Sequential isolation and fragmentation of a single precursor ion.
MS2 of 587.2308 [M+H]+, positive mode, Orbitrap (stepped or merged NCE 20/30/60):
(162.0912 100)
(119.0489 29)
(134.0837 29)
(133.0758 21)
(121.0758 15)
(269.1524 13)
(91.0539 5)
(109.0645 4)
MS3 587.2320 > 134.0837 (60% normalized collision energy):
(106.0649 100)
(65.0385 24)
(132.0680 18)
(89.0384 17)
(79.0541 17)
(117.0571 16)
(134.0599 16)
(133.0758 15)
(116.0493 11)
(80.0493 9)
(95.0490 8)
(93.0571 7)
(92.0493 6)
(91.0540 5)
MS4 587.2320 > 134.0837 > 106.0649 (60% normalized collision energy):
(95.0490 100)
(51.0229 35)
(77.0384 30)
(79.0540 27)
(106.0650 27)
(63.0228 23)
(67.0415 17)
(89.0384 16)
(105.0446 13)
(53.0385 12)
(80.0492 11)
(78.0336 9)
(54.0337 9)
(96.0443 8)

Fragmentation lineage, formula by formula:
C32H35N4O5S+ -(C24H25N2O5S)-> C8H10N2+ -(CH2N)-> C7H8N+
formula: C32H34N4O5S
smiles: c1cc(C(=O)N(C)C)cc(-c2ccc(OC)c(S(=O)(=O)Nc3cccc(NCCNC(=O)c4cccc(C)c4)c3)c2)c1
name: Orexin 2 Receptor Agonist
